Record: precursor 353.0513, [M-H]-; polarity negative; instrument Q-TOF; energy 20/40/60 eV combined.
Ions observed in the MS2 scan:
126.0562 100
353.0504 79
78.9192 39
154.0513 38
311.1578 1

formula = C15H19BrN2O3
fragments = 154.0513 C7H8NO3-, 126.0562 C6H8NO2-, 78.9192 Br-
smiles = CN(Cc1ccccc1Br)C(=O)CN1CCCC1C(=O)O
name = (2R)-1-({[(2-bromophenyl)methyl](methyl)carbamoyl}methyl)pyrrolidine-2-carboxylic acid
